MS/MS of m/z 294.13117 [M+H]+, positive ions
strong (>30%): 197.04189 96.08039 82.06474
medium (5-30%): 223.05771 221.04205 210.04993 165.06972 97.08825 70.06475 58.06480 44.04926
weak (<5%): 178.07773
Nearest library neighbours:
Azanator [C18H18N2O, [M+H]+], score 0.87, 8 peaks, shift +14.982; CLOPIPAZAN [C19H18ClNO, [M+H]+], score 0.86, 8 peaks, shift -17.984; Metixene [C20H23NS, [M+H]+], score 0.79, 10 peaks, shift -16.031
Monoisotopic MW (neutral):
293.1238
Candidate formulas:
C19H19NS (+0.2 ppm), C11H20F5NS (+0.8 ppm), C6H18F3N7OS (-2.3 ppm), C16H20FNOS (-3.7 ppm), C16H17F2NO2 (+4.0 ppm); 14 CHNOPSFCl formulas within 5 ppm
Which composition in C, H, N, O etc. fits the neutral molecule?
C19H19NS
For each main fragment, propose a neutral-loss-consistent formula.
197.04189 C13H9S+; 96.08039 C6H10N+; 82.06474 C5H8N+
Chemical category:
Organoheterocyclic compounds > Benzothiopyrans > 1-benzothiopyrans
Resolved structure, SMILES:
CN1CCC(=C2c3ccccc3Sc3ccccc32)CC1
Q: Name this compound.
pimethixene
MS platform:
Orbitrap ID-X
Collision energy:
60% (normalized)
